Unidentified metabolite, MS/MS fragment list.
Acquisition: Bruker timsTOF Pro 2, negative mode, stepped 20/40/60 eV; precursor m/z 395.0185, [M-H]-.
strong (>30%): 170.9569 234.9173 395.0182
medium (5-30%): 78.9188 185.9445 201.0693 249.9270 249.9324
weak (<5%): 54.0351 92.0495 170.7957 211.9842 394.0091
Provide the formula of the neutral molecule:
C15H17BrN4O2S
Give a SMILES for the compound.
Nc1ncc(Br)cc1S(=O)(=O)N1CCC(Cc2ccncc2)C1
